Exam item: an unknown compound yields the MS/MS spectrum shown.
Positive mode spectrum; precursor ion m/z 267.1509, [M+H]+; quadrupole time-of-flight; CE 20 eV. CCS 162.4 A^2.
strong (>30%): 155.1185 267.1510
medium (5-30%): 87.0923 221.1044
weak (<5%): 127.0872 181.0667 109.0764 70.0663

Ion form [M+H]+; neutral M computed as 267.1509 - 1.0073 = 266.1436.
Elemental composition C14H19FN2O2 (+2.1 ppm, RDBE 6), picked from 12 formulas within 10 ppm.
Consistent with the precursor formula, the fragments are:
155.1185 C8H15N2O+, loss of C6H5FO
127.0872 C6H11N2O+, loss of C8H9FO
87.0923 C4H11N2+, loss of C10H9FO2
Each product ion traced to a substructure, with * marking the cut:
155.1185 *CCCC(=O)N1CCC(N)C1
127.0872 *CC(=O)N1CCC(N)C1
87.0923 *N1CCC(N)C1
Which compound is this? 1-(3-aminopyrrolidin-1-yl)-4-(4-fluorophenoxy)butan-1-one, C14H19FN2O2, SMILES NC1CCN(C(=O)CCCOc2ccc(F)cc2)C1.
